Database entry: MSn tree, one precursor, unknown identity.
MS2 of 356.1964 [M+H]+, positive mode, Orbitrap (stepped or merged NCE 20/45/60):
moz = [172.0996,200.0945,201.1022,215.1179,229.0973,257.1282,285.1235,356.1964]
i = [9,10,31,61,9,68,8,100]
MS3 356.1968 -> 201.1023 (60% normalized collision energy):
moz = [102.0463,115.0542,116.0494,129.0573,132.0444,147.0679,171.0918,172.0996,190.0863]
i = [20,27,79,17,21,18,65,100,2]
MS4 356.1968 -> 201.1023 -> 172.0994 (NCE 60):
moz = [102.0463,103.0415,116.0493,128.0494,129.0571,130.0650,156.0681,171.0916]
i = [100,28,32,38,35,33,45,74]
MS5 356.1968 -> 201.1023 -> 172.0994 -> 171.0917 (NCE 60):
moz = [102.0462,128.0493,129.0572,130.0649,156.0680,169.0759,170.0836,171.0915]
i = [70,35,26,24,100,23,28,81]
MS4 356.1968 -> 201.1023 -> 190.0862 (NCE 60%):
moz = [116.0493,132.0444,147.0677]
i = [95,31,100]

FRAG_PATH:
C20H26N3O3+ -(C8H13NO2)-> C12H13N2O+ -(CHO)-> C11H12N2+ -(H)-> C11H11N2+
- Top-ranked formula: C20H25N3O3
- Structure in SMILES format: COc1ccc2c(C)cc(N3CCOC(C(=O)N4CCCC4)C3)nc2c1
